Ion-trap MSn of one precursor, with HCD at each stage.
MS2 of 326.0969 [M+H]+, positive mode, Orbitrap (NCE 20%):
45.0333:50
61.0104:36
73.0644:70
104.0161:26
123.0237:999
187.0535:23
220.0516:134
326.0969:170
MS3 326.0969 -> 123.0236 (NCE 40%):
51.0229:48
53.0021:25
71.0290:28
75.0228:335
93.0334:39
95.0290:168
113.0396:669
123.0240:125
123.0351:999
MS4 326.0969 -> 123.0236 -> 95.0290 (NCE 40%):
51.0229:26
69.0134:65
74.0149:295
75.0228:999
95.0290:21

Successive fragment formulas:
C14H17FN3O3S+ -(C7H13N3O2S)-> C7H4FO+ -(CO)-> C6H4F+
Formula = C14H16FN3O3S
Smiles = CCOCCSc1nnc(CNC(=O)c2ccc(F)cc2)o1
